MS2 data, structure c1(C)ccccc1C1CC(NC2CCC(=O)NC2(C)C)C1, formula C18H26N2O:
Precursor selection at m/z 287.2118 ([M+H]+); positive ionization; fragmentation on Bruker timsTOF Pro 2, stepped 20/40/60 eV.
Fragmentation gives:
72.0813, 3 "C4H10N+"
77.0394, 6 "C6H5+"
79.0553, 5 "C6H7+"
84.0808, 6 "C5H10N+"
91.0551, 16 "C7H7+"
98.0966, 3 "C6H12N+"
103.0543, 6 "C8H7+"
105.0702, 45 "C8H9+"
109.0647, 3 "C7H9O+"
115.0540, 14 "C9H7+"
117.0704, 23 "C9H9+"
126.0916, 55 "C7H12NO+"
128.0620, 13 "C10H8+"
129.0697, 22 "C10H9+"
130.0779, 37 "C10H10+"
143.0857, 8 "C11H11+"
143.1186, 3 "C7H15N2O+"
145.1017, 100 "C11H13+"
270.1859, 50 "C18H24NO+"
287.2118, 15 "C18H27N2O+"
CCS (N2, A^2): 172.5
